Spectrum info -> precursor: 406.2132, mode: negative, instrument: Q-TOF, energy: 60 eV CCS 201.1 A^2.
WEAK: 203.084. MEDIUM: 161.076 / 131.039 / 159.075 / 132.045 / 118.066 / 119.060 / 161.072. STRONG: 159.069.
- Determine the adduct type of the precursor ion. [M-H]-
- Identify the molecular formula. C24H29N3O3
- Canonical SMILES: O=C1CCCc2cc(C(=O)NCc3ccccc3CN3CCC(O)CC3)ccc2N1
- Identify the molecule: N-({2-[(4-hydroxypiperidin-1-yl)methyl]phenyl}methyl)-2-oxo-2,3,4,5-tetrahydro-1H-1-benzazepine-7-carboxamide
